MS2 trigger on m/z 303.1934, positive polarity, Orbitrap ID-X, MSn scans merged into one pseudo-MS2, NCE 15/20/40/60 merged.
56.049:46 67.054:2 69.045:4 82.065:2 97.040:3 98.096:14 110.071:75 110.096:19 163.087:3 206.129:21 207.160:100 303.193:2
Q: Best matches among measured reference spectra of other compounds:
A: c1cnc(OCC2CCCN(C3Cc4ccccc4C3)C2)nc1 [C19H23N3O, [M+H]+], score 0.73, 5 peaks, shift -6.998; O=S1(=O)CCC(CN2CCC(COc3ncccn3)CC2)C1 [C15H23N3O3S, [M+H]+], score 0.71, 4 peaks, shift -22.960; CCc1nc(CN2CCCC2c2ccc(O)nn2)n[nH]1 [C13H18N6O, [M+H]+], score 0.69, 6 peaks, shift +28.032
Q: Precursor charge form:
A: [M+H]+
Q: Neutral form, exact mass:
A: 302.1855
Q: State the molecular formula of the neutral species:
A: C15H22N6O
Q: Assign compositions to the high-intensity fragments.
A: 207.160 C11H19N4+, 206.129 C11H16N3O+, 110.096 C7H12N+, 110.071 C5H8N3+, 56.049 C3H6N+
Q: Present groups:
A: tertiary amine; piperidine; pyrimidine
Q: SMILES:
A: n1cccnc1OCC1CCN(Cc2nnc(C)n2C)CC1
